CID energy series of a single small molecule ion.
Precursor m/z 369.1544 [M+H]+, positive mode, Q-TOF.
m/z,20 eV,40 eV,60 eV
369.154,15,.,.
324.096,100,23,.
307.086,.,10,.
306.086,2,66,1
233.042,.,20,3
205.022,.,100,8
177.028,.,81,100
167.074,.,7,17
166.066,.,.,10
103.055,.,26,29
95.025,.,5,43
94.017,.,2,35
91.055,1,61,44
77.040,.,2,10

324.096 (C15H13F3N3O2+) dominates at low energy and 177.028 (C6H4F3N2O+) at high energy.
FRAGMENTS	324.096 C15H13F3N3O2+; 306.086 C15H11F3N3O+; 205.022 C7H4F3N2O2+; 177.028 C6H4F3N2O+
FORMULA	C17H19F3N4O2
SMILES	n1nc(OCC(F)(F)F)ccc1C(=O)NCC(c1ccccc1)N(C)C
NAME	N-[2-(dimethylamino)-2-phenylethyl]-6-(2,2,2-trifluoroethoxy)pyridazine-3-carboxamide
